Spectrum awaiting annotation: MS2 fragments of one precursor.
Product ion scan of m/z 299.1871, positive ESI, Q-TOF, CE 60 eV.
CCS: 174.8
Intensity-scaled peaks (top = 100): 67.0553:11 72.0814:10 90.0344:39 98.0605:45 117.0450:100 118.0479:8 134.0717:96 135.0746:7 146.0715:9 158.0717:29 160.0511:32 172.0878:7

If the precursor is [M+H]+, then M = 299.1871 - 1.0073 = 298.1798 Da.
Even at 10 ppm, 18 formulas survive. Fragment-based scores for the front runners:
C17H22N4O +1.6 ppm, 94%
C14H23FN4O2 -2.3 ppm, 48%
C10H19FN10 +6.7 ppm, 65%
Scoring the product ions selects C17H22N4O (mass error +1.6 ppm, RDBE 9).
Candidate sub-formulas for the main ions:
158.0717 C9H8N3+, loss of C8H15NO
134.0717 C7H8N3+, loss of C10H15NO
117.0450 C7H5N2+, loss of C10H18N2O
98.0605 C5H8NO+, loss of C12H15N3
90.0344 C6H4N+, loss of C11H19N3O
Bond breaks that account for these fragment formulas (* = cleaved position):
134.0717 *Nc1cc(C#N)cc(C)n1
117.0450 *c1cc(C#N)cc(C)n1
98.0605 *C(=O)N1CCCC1
90.0344 *c1cc(*)nc(C)c1
Our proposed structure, Cc1cc(C#N)cc(NC2CCC(C(=O)N3CCCC3)C2)n1, matches the formula C17H22N4O.
